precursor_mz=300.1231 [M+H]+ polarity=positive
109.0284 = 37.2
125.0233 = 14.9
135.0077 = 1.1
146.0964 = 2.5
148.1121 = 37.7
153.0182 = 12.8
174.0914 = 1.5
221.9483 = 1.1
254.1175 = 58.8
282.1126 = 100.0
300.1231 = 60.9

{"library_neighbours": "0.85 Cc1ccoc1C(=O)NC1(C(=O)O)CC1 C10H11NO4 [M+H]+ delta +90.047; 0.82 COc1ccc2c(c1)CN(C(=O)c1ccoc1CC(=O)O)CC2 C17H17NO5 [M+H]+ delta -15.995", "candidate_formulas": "C17H17NO4 (+0.2 ppm), C10H17N7O2S (-2.1 ppm), C11H18N5O3P (+3.7 ppm), C18H13N5 (-4.3 ppm), C12H17F4NO3 (+4.6 ppm); 17 CHNOPSFCl formulas within 5 ppm", "formula": "C17H17NO4", "fragments": "282.1126 C17H16NO3+, 254.1175 C16H16NO2+, 148.1121 C10H14N+", "rdbe": "10", "smiles": "O=C(O)Cc1occc1C(=O)N1CCc2ccccc2CC1", "instrument": "Orbitrap ID-X", "collision_energy": "20% (normalized)"}
